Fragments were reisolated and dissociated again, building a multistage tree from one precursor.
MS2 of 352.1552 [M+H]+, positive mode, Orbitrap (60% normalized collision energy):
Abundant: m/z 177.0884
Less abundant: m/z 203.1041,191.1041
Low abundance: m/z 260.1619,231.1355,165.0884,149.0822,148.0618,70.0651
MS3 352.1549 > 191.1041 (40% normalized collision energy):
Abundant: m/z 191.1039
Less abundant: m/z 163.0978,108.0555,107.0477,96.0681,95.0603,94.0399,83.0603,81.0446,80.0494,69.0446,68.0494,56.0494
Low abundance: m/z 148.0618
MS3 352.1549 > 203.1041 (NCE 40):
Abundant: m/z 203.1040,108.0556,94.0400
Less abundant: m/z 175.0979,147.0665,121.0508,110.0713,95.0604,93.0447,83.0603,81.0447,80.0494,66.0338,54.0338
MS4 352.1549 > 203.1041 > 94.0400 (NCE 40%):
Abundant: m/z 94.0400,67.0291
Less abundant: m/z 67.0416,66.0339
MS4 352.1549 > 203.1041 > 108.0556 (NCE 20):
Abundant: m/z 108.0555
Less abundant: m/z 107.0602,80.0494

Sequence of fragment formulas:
C14H22N7O2S+ -(C6H11NO2S)-> C8H11N6+
C14H22N7O2S+ -(C5H11NO2S)-> C9H11N6+ -(C5H7N3)-> C4H4N3+
C14H22N7O2S+ -(C5H11NO2S)-> C9H11N6+ -(C4H5N3)-> C5H6N3+
{"formula": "C14H21N7O2S", "smiles": "n1(C)c(-c2ccn[nH]2)nnc1N1CCC(N2CCCS2(=O)=O)CC1"}
